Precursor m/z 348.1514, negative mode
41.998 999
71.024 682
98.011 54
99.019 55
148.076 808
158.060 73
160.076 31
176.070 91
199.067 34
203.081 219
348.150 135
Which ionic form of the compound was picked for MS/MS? [M-H]-. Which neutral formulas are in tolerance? C13H21F6N3O (-0.6 ppm), C10H25F2N5O4S (-2.4 ppm), C18H21F2N3O2 (-4.3 ppm); 25 CHNOPSFCl formulas within 5 ppm. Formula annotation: C18H21F2N3O2. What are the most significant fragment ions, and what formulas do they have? 203.081 C11H11N2O2-, 160.076 C10H10NO-, 148.076 C9H10NO-, 71.024 C2H3N2O-, 41.998 CNO-. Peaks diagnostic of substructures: 41.998 = cyanate. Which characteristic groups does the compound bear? amide, benzene ring. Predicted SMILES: O=C(CCc1ccccc1)NCc1nc(C2CCC(F)(F)CC2)no1. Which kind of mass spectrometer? Orbitrap ID-X. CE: NCE 20/30/60 merged.
